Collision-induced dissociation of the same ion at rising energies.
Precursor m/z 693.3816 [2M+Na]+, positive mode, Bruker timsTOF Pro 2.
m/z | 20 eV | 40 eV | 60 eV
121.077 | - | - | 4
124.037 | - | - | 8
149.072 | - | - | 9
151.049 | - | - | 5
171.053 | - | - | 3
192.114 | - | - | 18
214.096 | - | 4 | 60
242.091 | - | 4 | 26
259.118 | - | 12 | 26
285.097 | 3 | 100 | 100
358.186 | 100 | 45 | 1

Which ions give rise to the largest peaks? 285.097 C12H14N4NaO3+; 242.091 C11H13N3NaO2+; 214.096 C10H13N3NaO+; 192.114 C10H14N3O+. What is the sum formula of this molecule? C16H25N5O3. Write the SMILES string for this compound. Cc1cccc(NC(=O)CN(C)CC(=O)NC(=O)NC(C)(C)C)n1. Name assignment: 2-({2-[(tert-butylcarbamoyl)amino]-2-oxoethyl}(methyl)amino)-N-(6-methylpyridin-2-yl)acetamide.
